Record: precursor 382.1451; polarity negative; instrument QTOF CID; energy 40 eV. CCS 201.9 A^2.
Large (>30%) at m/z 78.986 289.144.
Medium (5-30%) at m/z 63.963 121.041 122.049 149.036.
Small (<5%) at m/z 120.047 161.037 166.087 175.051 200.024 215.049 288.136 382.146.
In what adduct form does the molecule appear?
[M-H]-
Candidate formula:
C17H25N3O5S
Name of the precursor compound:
2-(cyclopentylformamido)-N-(4-methanesulfonamido-3-methoxyphenyl)propanamide
SMILES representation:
N(C(=O)C(C)NC(=O)C1CCCC1)c1ccc(NS(C)(=O)=O)c(OC)c1
